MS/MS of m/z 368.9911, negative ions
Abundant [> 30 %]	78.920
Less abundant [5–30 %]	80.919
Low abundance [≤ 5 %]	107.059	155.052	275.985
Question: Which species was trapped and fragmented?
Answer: [M-H]-
Question: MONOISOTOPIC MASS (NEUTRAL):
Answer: 369.9987
Question: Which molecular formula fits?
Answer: C14H15BrN2O3S
Question: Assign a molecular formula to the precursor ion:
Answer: C14H14BrN2O3S-
Question: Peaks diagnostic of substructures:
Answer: 78.920 = bromide
Question: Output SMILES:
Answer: CCOc1cc(S(=O)(=O)Nc2ncccc2C)ccc1Br
Question: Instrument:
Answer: Bruker timsTOF Pro 2
Question: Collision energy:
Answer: 60 eV
Question: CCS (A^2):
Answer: 176.7
